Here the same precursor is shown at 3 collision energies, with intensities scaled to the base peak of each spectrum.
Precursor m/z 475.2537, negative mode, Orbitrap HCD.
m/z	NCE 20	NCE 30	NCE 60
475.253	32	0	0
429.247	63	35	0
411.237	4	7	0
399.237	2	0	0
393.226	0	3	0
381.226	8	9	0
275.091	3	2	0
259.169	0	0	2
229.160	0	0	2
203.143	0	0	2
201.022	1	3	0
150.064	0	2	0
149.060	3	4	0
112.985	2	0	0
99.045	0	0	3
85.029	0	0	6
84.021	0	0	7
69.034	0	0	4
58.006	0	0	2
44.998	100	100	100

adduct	[M+HCOO]-
fragments	429.247 C22H37O8-; 44.998 CHO2-
formula	C22H38O8
class	Organooxygen compounds / Carbohydrates and carbohydrate conjugates
smiles	COC1OC(OC)C(O)(CCC2(C)C(C)CCC3(C)C2CC(O)C(O)C32CO2)C1O
